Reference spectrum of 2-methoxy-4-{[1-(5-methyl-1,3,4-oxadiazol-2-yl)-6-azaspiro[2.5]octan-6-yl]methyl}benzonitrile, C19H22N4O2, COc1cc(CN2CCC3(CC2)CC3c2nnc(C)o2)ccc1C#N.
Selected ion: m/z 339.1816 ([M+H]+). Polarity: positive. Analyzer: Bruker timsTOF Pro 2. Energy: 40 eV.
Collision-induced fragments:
77.0399; 3 C6H5+ | 81.0705; 7 C6H9+ | 89.0402; 3 C7H5+ | 95.0731; 3 C6H9N+ | 109.0759; 2 C6H9N2+ | 116.0505; 2 C8H6N+ | 146.0606; 100 C9H8NO+ | 150.0805; 3 C8H10N2O+ | 163.0861; 4 C9H11N2O+ | 165.1016; 15 C9H13N2O+ | 177.1018; 4 C10H13N2O+ | 227.1180; 3 C14H15N2O+ | 241.1326; 3 C15H17N2O+
